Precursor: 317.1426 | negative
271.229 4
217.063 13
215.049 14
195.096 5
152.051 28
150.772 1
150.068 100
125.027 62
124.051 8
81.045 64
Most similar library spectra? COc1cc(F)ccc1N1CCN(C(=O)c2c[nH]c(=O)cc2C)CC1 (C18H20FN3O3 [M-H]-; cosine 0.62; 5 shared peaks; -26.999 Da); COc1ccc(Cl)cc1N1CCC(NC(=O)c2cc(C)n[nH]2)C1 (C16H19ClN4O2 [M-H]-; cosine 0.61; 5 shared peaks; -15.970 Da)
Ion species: [M-H]-
Determine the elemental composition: C16H19FN4O2
Determine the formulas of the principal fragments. 124.051 C5H6N3O-, 81.045 C4H5N2-
Key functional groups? amide, methoxy, aniline nitrogen, benzene ring, piperazine, imidazole, aryl fluoride
Enter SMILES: COc1cc(F)ccc1N1CCN(C(=O)c2c[nH]c(C)n2)CC1
What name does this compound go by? 1-(4-fluoro-2-methoxyphenyl)-4-(2-methyl-1H-imidazole-4-carbonyl)piperazine
MS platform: Bruker timsTOF Pro 2
Energy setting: 40 eV
CCS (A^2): 201.7
